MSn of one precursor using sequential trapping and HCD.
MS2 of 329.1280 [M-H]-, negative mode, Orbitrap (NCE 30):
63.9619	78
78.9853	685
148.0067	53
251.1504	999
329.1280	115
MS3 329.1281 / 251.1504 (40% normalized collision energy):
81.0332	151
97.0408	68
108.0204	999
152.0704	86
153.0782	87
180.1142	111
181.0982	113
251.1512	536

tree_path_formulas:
C13H21N4O4S-, minus CH2O2S gives C12H19N4O2-
Q: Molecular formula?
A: C13H22N4O4S
Q: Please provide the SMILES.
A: CN(CC(=O)Nc1cnn(CC2CCOCC2)c1)S(C)(=O)=O
